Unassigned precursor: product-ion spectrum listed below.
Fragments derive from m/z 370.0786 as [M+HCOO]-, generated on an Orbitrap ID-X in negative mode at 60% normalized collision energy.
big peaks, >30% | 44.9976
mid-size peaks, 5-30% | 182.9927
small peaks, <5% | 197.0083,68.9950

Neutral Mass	325.0805
Precursor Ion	C13H16ClF3N3O4-
Formula	C12H15ClF3N3O2
Rdbe	5
Smiles	Cc1c(Cl)c(C(F)(F)F)nn1CC(=O)NCC1CCCO1
